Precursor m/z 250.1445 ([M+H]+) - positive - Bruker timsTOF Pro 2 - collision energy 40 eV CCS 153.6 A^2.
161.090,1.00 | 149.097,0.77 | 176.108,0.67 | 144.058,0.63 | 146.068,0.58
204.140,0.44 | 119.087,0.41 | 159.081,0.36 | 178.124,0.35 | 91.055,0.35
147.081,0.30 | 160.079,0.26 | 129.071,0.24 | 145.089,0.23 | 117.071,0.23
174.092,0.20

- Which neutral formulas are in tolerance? C11H20FNO4 (-1.7 ppm), C14H19NO3 (+2.9 ppm), C12H16FN5 (-7.0 ppm); 8 CHNOPSFCl formulas within 10 ppm
- Neutral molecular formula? C14H19NO3
- Substructure-indicative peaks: 91.055 = benzyl/tropylium
- Structure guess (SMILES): COc1cccc2c1CCN(C(=O)C(C)O)CC2
- Annotated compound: 2-hydroxy-1-(6-methoxy-2,3,4,5-tetrahydro-1H-3-benzazepin-3-yl)propan-1-one
